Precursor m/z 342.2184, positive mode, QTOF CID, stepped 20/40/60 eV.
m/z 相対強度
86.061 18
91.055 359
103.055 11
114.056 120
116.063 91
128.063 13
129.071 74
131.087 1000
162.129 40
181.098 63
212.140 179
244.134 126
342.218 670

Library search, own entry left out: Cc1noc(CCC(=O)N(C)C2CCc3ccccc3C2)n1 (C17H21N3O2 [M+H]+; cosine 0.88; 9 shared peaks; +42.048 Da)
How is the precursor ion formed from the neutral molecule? [M+H]+
Neutral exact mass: 341.2103
Neutral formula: C20H27N3O2
For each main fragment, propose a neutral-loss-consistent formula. 212.140 C10H18N3O2+; 181.098 C9H13N2O2+; 162.129 C11H16N+; 131.087 C10H11+; 129.071 C10H9+; 116.063 C9H8+; 91.055 C7H7+
Anything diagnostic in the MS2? 91.055 = benzyl/tropylium
Output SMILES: CN(C(=O)CCc1nc(C(C)(C)C)no1)C1CCc2ccccc2C1
